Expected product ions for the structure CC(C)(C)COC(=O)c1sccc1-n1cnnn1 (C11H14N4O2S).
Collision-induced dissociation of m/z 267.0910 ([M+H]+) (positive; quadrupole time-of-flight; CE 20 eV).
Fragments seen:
125.0171	8
150.9966	100
151.9803	8
169.0072	27
197.0134	7 = C6H5N4O2S+
267.0910	5 = C11H15N4O2S+
Collision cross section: 162.7
